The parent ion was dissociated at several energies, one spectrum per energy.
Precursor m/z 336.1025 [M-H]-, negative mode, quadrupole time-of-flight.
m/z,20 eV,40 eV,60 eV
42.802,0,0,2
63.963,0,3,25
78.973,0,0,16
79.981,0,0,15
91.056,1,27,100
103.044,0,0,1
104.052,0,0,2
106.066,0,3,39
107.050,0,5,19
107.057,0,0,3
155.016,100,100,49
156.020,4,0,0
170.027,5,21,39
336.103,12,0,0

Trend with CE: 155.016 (C7H7O2S-) dominant early, 91.056 (C7H7-) dominant late.
Which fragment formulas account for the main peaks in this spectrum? 170.027 C7H8NO2S-; 155.016 C7H7O2S-; 106.066 C7H8N-; 91.056 C7H7-; 79.981 H2NO2S-; 78.973 HNO2S-; 63.963 O2S-
So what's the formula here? C15H19N3O4S
Inferred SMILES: Cc1ccc(S(=O)(=O)NC(C(=O)O)c2c(C)nn(C)c2C)cc1
